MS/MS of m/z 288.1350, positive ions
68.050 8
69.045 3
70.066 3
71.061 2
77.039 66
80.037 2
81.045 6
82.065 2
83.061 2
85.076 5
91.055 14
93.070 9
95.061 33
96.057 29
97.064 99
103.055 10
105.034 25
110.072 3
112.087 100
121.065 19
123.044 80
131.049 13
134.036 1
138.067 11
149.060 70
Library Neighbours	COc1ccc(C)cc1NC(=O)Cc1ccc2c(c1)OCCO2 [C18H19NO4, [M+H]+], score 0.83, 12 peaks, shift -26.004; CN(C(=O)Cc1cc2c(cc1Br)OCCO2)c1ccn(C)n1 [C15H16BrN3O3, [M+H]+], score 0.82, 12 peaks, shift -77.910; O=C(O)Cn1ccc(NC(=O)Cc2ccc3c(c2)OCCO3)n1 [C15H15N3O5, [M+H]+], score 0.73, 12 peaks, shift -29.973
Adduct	[M+H]+
Formula	C15H17N3O3
Fragments	149.060 C9H9O2+; 123.044 C7H7O2+; 121.065 C8H9O+; 112.087 C5H10N3+; 105.034 C7H5O+; 96.057 C4H6N3+; 95.061 C5H7N2+; 77.039 C6H5+
Groups	amide, benzene ring, pyrazole
Smiles	c1(NC(=O)Cc2ccc3c(c2)OCCO3)cc(C)nn1C
Name	2-(2,3-dihydro-1,4-benzodioxin-6-yl)-N-(1,3-dimethyl-1H-pyrazol-5-yl)acetamide
Instrument	Bruker timsTOF Pro 2
Collision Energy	60 eV
Ccs	171.1
